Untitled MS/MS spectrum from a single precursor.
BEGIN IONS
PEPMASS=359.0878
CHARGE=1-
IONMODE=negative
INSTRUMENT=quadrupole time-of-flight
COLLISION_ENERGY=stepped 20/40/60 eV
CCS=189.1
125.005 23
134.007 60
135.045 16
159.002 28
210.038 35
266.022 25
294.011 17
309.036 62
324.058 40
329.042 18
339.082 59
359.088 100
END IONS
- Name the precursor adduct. [M-H]-
- Losses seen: FH (hydrogen fluoride) to 339.082
- What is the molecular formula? C18H17FN2O3S
- 2D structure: COc1cc(F)c(C(C)NC(=O)c2ccc3ncsc3c2)cc1OC
